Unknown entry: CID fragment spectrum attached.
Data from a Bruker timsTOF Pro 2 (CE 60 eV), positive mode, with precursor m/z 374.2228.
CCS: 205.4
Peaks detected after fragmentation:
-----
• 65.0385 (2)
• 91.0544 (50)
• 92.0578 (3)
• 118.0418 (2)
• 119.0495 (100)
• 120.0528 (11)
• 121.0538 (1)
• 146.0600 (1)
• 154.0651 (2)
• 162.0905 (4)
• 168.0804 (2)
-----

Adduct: [M+H]+
Formula: C24H27N3O
Rdbe: 13
Groups: amide, tertiary amine, benzene ring, indole
Name: N,N-dimethyl-3-{[4-(2-methyl-1H-indol-3-yl)-1,2,3,6-tetrahydropyridin-1-yl]methyl}benzamide
Smiles: Cc1[nH]c2ccccc2c1C1=CCN(Cc2cccc(C(=O)N(C)C)c2)CC1
